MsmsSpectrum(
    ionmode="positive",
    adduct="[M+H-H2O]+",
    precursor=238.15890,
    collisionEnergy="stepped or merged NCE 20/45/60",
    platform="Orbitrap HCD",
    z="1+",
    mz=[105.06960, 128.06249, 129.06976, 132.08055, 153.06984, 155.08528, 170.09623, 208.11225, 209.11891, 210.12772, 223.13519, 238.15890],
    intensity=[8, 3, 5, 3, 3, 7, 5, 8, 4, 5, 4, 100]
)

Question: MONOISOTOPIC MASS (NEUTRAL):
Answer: 255.1623
Question: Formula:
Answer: C17H21NO
Question: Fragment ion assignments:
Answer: 210.12772 C15H16N+; 208.11225 C15H14N+; 170.09623 C12H12N+; 155.08528 C12H11+; 105.06960 C8H9+
Question: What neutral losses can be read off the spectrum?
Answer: C2H4 (ethylene) to 210.12772
Question: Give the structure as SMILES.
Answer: Cc1cccc(C#CC2(O)CCCC3NCCC32)c1
Question: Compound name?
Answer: UNII-3I7Q54OZV9
